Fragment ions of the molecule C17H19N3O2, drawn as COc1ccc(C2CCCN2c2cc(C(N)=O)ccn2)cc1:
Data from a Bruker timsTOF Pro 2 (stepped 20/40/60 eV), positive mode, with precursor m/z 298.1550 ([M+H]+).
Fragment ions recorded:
mz,intensity
91.0555,9
121.0406,7
121.0659,9
128.0630,4
129.0704,4
131.0500,6
138.0672,4
146.0738,9
150.0672,5
161.0970,19
190.0985,100
298.1562,28
